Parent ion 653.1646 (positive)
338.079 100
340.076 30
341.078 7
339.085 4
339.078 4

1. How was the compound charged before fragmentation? [2M+Na]+
2. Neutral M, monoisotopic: 315.0887
3. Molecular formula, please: C15H14ClN5O
4. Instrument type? Bruker timsTOF Pro 2
5. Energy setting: 20/40/60 eV combined
6. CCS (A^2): 238.5
